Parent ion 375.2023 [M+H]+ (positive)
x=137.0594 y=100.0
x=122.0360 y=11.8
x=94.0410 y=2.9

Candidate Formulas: C16H30ClF3N2O2 (+0.6 ppm), C17H34ClF2O2P (-0.7 ppm), C19H26N4O4 (-1.0 ppm); 33 CHNOPSFCl formulas within 5 ppm
Formula: C19H26N4O4
Smiles: CCOc1ccc(CNC(=O)N2CCCC(c3nc(C)no3)C2)cc1OC
Instrument: Orbitrap ID-X
Collision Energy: NCE 60
